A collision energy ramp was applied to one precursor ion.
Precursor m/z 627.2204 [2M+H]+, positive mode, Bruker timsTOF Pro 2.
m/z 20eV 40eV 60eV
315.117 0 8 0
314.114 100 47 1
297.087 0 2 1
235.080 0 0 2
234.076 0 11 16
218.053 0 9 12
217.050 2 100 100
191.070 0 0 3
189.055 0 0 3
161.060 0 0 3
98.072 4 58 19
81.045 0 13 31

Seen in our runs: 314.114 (C16H16N3O4+) tops the low-energy scan, 217.050 (C12H9O4+) tops the high-energy scan.
Q: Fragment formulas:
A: 314.114 C16H16N3O4+, 234.076 C12H12NO4+, 217.050 C12H9O4+, 98.072 C4H8N3+, 81.045 C4H5N2+
Q: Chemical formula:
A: C16H15N3O4
Q: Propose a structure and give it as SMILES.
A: COc1ccc2c(CC(=O)NCc3cc[nH]n3)cc(=O)oc2c1
Q: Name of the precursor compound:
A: 2-(7-methoxy-2-oxo-2H-chromen-4-yl)-N-[(1H-pyrazol-3-yl)methyl]acetamide
